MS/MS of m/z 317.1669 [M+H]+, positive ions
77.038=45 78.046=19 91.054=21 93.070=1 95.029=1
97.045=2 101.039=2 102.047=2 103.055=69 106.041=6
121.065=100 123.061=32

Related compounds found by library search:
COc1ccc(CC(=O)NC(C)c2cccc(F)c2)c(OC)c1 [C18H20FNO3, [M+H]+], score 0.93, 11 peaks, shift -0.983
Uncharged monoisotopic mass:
316.1587
Which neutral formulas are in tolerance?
C11H21FN8S (+0.7 ppm), C18H21FN2O2 (+2.9 ppm), C21H20N2O (+6.5 ppm), C23H21F (-9.8 ppm); 37 CHNOPSFCl formulas within 10 ppm
Write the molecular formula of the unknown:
C18H21FN2O2
What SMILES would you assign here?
COc1ccc(CNC(=O)N(C)C(C)c2ccc(F)cc2)cc1
MS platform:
Bruker timsTOF Pro 2
Which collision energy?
60 eV
Collision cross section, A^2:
175.4
